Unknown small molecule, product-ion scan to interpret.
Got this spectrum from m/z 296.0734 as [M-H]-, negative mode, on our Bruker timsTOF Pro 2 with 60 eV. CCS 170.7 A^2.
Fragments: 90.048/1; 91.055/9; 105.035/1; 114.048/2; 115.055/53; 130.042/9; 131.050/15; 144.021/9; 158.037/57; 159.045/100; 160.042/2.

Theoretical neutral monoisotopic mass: 297.0801. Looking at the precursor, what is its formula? C17H11FNO3-. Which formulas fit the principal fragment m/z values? 159.045 C10H7O2-, 158.037 C10H6O2-, 115.055 C9H7-. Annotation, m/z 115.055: C9H7-. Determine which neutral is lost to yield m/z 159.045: C7H4FNO. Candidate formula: C17H12FNO3. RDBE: 12. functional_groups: amide, benzene ring, aryl fluoride. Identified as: N-(4-fluorophenyl)-6-methyl-4-oxo-4H-chromene-2-carboxamide. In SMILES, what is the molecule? Cc1ccc2oc(C(=O)Nc3ccc(F)cc3)cc(=O)c2c1.
